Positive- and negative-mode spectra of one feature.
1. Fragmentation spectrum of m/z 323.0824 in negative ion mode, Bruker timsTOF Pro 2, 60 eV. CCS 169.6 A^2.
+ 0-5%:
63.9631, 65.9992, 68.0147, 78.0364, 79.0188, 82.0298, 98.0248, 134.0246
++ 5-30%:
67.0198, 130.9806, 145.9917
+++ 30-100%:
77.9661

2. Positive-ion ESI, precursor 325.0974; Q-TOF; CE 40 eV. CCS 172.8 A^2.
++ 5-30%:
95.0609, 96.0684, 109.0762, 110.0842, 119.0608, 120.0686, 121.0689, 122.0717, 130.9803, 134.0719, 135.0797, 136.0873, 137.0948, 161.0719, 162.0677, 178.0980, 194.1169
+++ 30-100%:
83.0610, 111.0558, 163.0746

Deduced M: 324.0897 from 323.0824 as [M-H]-, 324.0901 from 325.0974 as [M+H]+.
Q: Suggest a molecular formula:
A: C13H16N4O4S
Q: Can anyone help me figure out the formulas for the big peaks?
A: from the [M+H]+ precursor, 120.0686 C7H8N2+, 119.0608 C7H7N2+, 111.0558 C5H7N2O+, 95.0609 C5H7N2+, 83.0610 C4H7N2+
Q: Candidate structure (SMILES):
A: CN1C(=O)CC(NS(=O)(=O)c2ccco2)C1c1ccnn1C
Q: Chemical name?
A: N-[(2R,3R)-1-methyl-2-(1-methyl-1H-pyrazol-5-yl)-5-oxopyrrolidin-3-yl]furan-2-sulfonamide
